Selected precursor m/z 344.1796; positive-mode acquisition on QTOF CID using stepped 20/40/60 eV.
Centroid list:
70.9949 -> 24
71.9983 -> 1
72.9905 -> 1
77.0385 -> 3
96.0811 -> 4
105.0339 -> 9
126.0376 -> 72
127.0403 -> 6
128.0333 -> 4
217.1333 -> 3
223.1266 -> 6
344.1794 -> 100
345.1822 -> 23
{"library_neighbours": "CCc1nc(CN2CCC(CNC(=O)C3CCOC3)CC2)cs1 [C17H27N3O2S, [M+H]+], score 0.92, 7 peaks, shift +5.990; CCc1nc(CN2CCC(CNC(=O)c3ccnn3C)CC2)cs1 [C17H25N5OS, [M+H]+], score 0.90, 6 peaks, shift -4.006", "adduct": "[M+H]+", "formula": "C19H25N3OS", "groups": "amide; tertiary amine; benzene ring; piperidine; thiazole", "name": "N-({1-[(2-ethyl-1,3-thiazol-4-yl)methyl]piperidin-4-yl}methyl)benzamide", "smiles": "CCc1nc(CN2CCC(CNC(=O)c3ccccc3)CC2)cs1"}
